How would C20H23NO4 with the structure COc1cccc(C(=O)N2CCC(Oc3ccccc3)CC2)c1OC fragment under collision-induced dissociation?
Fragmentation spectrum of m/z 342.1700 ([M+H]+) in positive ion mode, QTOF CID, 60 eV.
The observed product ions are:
strong (>30%): 77.039 [C6H5+] 121.029 [C7H5O2+] 122.037 [C7H6O2+] 165.055 [C9H9O3+]
medium (5-30%): 79.054 [C6H7+] 92.026 [C6H4O+] 94.042 [C6H6O+] 107.013 [C6H3O2+] 120.021 [C7H4O2+] 150.032
weak (<5%): 149.024 [C8H5O3+]
